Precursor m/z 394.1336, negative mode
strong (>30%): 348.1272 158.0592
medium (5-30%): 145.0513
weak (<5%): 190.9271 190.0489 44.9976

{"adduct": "[M+HCOO]-", "formula": "C19H19N5S", "neutral_losses": "CH2O2 (formic acid from the adduct) to 348.1272", "smiles": "CN(C)C(CNc1ncnc2cnccc12)c1csc2ccccc12", "instrument": "Orbitrap ID-X, MSn scans merged into one pseudo-MS2", "collision_energy": "NCE 15/20/40/60 merged"}
